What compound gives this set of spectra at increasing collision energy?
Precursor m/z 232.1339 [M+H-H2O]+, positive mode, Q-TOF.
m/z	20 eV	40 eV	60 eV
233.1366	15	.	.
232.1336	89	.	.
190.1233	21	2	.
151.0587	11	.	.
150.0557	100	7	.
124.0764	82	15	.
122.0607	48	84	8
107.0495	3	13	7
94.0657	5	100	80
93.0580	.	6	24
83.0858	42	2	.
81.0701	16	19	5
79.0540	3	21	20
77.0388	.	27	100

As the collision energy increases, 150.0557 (C8H8NO2+) gives way to 77.0388 (C6H5+) as the dominant ion.
1. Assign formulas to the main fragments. 190.1233 C12H16NO+; 150.0557 C8H8NO2+; 124.0764 C7H10NO+; 122.0607 C7H8NO+; 107.0495 C7H7O+; 94.0657 C6H8N+; 93.0580 C6H7N+; 83.0858 C6H11+
2. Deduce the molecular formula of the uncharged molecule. C14H19NO3
3. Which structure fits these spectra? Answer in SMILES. C1CCCC1(O)CC(=O)Nc1cccc(C)c1O
